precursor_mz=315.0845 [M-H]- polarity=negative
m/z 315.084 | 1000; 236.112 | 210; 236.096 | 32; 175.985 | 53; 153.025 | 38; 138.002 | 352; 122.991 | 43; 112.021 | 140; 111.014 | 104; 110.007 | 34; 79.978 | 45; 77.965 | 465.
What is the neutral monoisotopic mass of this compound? 316.0915
Give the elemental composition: C13H20N2O3S2
Give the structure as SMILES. CCC1(C)CCN(C(=O)c2sc(S(N)(=O)=O)cc2C)C1
Which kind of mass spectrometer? Bruker timsTOF Pro 2
Which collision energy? 40 eV
CCS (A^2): 178.5
